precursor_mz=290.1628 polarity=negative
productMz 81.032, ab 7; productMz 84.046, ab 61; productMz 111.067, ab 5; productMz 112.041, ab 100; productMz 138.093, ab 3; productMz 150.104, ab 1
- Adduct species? [M-H]-
- Which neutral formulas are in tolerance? C14H21N5O2 (+1.9 ppm), C14H29NOS2 (+3.5 ppm), C13H26ClN3O2 (-4.4 ppm), C11H25N5O2S (-9.7 ppm); 9 CHNOPSFCl formulas within 10 ppm
- Which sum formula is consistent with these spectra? C14H21N5O2
- Formula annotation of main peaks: 138.093 C8H12NO-, 112.041 C5H6NO2-, 111.067 C4H7N4-, 84.046 C4H6NO-
- Assigned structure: CN(Cc1nnc[nH]1)C(=O)C1CC(=O)N(C2CCCC2)C1
- Instrument: Bruker timsTOF Pro 2
- Collision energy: 60 eV
- CCS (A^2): 169.4
